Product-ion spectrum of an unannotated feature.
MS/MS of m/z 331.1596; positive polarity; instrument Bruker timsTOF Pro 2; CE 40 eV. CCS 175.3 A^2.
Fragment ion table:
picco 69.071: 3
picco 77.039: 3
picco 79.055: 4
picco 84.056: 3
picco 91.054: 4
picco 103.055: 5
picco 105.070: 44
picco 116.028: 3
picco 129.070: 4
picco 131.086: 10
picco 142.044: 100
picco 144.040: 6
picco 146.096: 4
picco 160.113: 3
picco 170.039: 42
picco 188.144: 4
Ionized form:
[M+H]+
Which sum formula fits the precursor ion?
C17H23N4OS+
m/z 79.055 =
C6H7+
Telltale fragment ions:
91.054 = benzyl/tropylium; 77.039 = phenyl
Neutral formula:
C17H22N4OS
Anyone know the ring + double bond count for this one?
9
Structure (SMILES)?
C=CCN(CCc1ccccc1)C(=O)C(C)Sc1nncn1C
